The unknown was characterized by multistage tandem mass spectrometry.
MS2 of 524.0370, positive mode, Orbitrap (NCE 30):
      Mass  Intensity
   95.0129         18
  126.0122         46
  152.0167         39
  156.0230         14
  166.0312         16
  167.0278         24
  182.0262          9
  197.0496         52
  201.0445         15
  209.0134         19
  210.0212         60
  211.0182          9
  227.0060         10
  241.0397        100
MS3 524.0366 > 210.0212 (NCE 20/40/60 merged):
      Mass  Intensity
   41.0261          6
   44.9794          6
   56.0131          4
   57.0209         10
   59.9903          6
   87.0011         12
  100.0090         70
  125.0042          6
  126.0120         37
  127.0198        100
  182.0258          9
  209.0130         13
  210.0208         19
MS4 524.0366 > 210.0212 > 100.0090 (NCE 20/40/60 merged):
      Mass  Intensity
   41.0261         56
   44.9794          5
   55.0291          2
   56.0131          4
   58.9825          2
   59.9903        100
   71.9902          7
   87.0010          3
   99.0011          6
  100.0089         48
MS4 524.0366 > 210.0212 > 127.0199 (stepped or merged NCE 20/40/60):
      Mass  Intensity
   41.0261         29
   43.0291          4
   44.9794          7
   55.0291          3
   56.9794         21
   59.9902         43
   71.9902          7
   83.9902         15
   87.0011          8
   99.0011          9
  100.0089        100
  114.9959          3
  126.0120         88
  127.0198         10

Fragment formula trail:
C19H18N5O7S3+ -(C10H10N4O4S2)-> C9H8NO3S+
ADDUCT	[M+H]+
FORMULA	C19H17N5O7S3
SMILES	CON=C(C(=O)NC1C(=O)N2C(C(=O)O)=C(CSC(=O)c3ccco3)CSC12)c1csc(N)n1
NAME	Ceftiofur
